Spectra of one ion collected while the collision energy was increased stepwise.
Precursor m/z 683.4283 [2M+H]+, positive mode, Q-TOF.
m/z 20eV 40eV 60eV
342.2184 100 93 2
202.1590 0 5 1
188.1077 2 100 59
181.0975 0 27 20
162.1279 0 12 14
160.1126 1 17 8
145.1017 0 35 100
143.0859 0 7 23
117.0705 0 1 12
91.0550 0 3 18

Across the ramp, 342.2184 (C20H28N3O2+) is the base peak at the low end and 145.1017 (C11H13+) at the high end.
Question: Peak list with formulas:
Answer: 342.2184 C20H28N3O2+, 188.1077 C12H14NO+, 181.0975 C9H13N2O2+, 162.1279 C11H16N+, 160.1126 C11H14N+, 145.1017 C11H13+, 143.0859 C11H11+, 117.0705 C9H9+
Question: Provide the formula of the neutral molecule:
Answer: C20H27N3O2
Question: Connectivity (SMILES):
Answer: C1CC(Cc2ccccc2)CN1C(=O)NCC1CC(=O)N(C2CC2)C1
